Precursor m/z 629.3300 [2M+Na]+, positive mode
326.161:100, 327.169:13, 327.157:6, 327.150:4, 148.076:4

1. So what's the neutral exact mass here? 303.1695
2. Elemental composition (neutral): C15H21N5O2
3. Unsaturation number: 8
4. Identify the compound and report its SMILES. CCc1[nH]ccc1C(=O)N(C)CC1OCCC1c1ncn[nH]1
5. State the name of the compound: 2-ethyl-N-methyl-N-{[(2S,3S)-3-(1H-1,2,4-triazol-5-yl)oxolan-2-yl]methyl}-1H-pyrrole-3-carboxamide
6. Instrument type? Bruker timsTOF Pro 2
7. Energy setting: 60 eV
8. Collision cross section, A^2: 237.4
